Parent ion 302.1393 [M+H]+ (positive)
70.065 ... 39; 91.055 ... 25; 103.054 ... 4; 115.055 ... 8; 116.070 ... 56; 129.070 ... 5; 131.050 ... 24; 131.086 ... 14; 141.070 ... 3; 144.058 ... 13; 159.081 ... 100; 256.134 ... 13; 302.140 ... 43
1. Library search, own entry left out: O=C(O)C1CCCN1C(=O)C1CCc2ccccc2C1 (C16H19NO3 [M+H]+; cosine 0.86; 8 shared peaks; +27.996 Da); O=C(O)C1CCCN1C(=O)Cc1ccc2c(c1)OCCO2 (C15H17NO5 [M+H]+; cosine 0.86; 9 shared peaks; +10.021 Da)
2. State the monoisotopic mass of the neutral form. 301.1314
3. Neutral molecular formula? C17H19NO4
4. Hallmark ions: 70.065 = pyrrolinium (proline/pyrrolidine immonium)
5. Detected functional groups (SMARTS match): carboxylic acid, amide, benzene ring, pyrrolidine, furan
6. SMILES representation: CCc1oc2ccccc2c1CC(=O)N1CCCC1C(=O)O
7. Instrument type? Bruker timsTOF Pro 2
8. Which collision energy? 20/40/60 eV combined
9. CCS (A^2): 167.1
